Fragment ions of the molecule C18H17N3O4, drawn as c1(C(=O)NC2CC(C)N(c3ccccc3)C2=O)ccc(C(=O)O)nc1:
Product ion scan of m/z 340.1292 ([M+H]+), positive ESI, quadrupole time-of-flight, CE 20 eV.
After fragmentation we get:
340.1304;1.00, 322.1184;0.38, 296.1396;0.57, 294.1246;0.96, 278.1299;0.02, 277.0982;0.19, 276.1135;0.07, 266.1278;0.05, 249.1022;0.02, 217.0976;0.03, 174.0919;0.49, 120.0811;0.03
Collision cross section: 190.6
